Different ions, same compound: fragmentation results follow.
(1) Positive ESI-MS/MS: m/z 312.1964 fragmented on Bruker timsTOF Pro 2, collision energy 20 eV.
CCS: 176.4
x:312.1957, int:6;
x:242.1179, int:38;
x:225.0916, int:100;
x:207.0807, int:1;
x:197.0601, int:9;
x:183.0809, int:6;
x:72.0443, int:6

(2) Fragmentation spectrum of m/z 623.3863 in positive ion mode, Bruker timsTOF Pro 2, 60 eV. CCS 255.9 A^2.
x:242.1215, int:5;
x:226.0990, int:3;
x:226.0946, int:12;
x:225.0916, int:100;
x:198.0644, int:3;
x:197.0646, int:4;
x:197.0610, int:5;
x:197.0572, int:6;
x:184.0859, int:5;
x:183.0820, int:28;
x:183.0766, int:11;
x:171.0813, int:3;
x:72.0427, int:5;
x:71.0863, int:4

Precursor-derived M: 311.1891 from 312.1964 as [M+H]+; 311.1895 from 623.3863 as [2M+H]+.
1. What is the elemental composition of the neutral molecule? C20H25NO2
2. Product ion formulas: from the [M+H]+ precursor, 242.1179 C15H16NO2+, 225.0916 C15H13O2+, 183.0809 C13H11O+, 72.0443 C3H6NO+
3. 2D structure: CCC(C)(C)NC(=O)CCOc1ccccc1-c1ccccc1
